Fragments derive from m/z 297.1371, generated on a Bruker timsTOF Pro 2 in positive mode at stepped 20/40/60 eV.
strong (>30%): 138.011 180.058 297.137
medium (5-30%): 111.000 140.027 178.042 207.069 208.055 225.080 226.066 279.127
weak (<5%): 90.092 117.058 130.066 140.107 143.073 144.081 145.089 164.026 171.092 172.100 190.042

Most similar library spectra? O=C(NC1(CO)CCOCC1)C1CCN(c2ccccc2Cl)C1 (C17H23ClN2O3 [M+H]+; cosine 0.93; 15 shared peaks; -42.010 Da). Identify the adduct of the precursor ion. [M+H]+. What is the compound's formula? C15H21ClN2O2. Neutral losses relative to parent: H2O (water) to 279.127. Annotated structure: CC(C)(CO)NC(=O)C1CCN(c2ccccc2Cl)C1.
